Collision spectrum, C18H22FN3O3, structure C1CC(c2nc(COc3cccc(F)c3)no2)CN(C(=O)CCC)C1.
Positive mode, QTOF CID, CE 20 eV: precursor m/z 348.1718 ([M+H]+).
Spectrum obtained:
above 30% of base peak: 84.0810 112.0760 150.0354 154.1232 167.0620 182.1180 261.1038 278.1303 348.1721
5-30%: 235.0879
below 5%: 100.0759 181.1333
CCS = 175.7
